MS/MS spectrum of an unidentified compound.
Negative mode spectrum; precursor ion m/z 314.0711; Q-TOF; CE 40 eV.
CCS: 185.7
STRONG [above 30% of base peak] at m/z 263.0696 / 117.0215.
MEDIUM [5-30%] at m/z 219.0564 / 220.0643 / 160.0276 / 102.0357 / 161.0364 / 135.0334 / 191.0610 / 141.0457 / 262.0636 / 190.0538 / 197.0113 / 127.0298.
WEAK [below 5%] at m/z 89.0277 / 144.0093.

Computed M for [M-H]-: 314.0711 + 1.0073 = 315.0784
Note: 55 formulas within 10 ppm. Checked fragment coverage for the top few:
C12H15FN3O4P -0.1 ppm, 100%
C9H14ClN9S +0.7 ppm, 100%
C16H14ClN3O2 +2.9 ppm, 100%
C15H14N3O3P +3.5 ppm, 100%
Fragment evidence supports C16H14ClN3O2 and C9H14ClN9S equally; accepted formula C16H14ClN3O2 at +2.9 ppm with RDBE 11.
Consistent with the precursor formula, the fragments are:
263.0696 C15H9N3O2-, loss of CH4Cl
219.0564 C14H7N2O-, loss of C2H6ClNO
197.0113 C8H6ClN2O2-, loss of C8H7N
161.0364 C8H5N2O2-, loss of C8H8ClN
144.0093 C8H2NO2-, loss of C8H11ClN2
102.0357 C7H4N-, loss of C9H9ClN2O2
Verdict: 5-chloro-3-{[(3-cyanophenyl)methyl]amino}-2-methoxybenzamide, formula C16H14ClN3O2, SMILES COc1c(NCc2cccc(C#N)c2)cc(Cl)cc1C(N)=O.
